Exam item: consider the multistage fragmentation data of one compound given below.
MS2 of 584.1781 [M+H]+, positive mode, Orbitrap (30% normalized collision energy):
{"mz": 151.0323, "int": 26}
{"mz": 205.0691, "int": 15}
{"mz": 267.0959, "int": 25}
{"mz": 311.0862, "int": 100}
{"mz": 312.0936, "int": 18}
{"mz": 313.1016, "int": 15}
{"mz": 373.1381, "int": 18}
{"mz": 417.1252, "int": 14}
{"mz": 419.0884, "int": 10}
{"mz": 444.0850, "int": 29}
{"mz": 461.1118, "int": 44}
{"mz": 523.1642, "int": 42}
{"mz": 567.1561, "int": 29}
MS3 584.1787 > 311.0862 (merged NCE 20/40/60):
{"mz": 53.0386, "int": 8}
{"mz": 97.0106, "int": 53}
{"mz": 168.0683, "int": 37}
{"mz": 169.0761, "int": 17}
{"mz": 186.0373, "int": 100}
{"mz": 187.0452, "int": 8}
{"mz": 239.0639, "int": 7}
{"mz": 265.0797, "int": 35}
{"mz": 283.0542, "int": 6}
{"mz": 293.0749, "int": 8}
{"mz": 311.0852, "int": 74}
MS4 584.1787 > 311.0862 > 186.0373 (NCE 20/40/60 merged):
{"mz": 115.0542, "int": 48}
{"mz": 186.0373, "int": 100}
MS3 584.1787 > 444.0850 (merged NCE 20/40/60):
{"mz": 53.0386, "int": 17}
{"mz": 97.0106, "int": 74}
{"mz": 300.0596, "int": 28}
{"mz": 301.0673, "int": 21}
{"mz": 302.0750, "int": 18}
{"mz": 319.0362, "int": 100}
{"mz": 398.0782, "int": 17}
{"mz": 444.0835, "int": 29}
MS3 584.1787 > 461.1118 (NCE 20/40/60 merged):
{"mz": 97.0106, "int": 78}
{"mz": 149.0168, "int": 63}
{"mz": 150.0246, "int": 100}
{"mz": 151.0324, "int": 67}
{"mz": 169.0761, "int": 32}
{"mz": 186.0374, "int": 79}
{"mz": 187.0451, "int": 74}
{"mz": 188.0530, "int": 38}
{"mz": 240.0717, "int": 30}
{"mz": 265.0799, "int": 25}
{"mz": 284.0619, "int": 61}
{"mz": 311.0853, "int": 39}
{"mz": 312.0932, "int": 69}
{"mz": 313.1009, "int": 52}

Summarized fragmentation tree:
C31H30N5O3S2+ -(C7H12N2O)-> C24H18N3O2S2+
C31H30N5O3S2+ -(C7H9NO)-> C24H21N4O2S2+
FORMULA	C31H29N5O3S2
CLASS	Benzenoids > Tetralins
SMILES	NCc1ccc(OCCCc2sc(-c3ccc4c(c3)C(=NNc3nc5ccccc5s3)CCC4)nc2C(=O)O)cc1
